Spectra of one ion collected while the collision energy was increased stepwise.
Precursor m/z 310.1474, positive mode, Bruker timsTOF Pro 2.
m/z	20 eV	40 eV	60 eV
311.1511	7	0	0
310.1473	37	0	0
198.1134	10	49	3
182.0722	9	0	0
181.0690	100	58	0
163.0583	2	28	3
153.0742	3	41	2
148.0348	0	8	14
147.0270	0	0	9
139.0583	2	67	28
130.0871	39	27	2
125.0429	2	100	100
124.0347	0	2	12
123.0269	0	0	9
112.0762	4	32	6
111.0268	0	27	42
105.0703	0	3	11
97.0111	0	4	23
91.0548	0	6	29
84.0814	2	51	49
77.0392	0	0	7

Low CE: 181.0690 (C10H13OS+) most intense. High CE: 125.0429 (C7H9S+) most intense.
ADDUCT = [M+H]+
FORMULA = C16H23NO3S
SMILES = Cc1cc(CCCC(=O)N2CCC(C)(C(=O)O)C2)c(C)s1
NAME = 1-[4-(2,5-dimethylthiophen-3-yl)butanoyl]-3-methylpyrrolidine-3-carboxylic acid
